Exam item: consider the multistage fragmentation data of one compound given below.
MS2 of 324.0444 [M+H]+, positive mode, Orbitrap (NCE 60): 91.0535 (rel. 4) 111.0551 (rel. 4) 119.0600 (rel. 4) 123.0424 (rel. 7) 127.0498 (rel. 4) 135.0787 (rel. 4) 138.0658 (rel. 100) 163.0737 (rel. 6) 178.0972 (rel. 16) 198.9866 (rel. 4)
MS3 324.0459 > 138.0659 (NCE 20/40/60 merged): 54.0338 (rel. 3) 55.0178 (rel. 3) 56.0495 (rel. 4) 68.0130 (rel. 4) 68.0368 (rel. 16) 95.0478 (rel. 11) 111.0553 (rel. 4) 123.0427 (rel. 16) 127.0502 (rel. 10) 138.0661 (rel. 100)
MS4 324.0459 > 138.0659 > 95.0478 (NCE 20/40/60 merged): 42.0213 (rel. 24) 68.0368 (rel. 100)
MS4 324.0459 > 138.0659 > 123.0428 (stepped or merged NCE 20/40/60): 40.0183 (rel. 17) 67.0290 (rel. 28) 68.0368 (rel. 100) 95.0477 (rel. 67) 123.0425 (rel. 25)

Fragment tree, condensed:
C12H15BrN5O+ -(C6H7BrN2)-> C6H8N3O+ -(C2H3O)-> C4H5N3+
C12H15BrN5O+ -(C6H7BrN2)-> C6H8N3O+ -(CH3)-> C5H5N3O+
{"formula": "C12H14BrN5O", "smiles": "O(C)c1cnc(N2CC(Cn3cc(Br)cn3)C2)nc1"}
